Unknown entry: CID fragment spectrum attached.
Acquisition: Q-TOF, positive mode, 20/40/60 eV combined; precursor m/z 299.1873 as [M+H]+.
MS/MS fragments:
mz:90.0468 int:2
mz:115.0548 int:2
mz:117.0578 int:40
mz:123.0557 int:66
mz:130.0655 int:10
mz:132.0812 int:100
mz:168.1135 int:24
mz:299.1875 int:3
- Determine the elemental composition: C17H22N4O
- Name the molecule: N-ethyl-1,4-dimethyl-N-(5,6,7,8-tetrahydroquinolin-8-yl)-1H-pyrazole-3-carboxamide
- Elucidated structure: C1CCc2cccnc2C1N(CC)C(=O)c1nn(C)cc1C
